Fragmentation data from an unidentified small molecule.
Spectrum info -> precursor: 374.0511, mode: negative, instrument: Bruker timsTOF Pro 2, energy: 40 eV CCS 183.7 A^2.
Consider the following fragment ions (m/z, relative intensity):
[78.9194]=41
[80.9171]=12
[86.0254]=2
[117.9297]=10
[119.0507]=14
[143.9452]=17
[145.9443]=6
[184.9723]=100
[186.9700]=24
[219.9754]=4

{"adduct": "[M-H]-", "formula": "C17H18BrN3O2", "smiles": "O=C(c1[nH]nc(C2CC2)c1Br)N1CCOC(c2ccccc2)C1", "name": "4-(4-bromo-3-cyclopropyl-1H-pyrazole-5-carbonyl)-2-phenylmorpholine"}
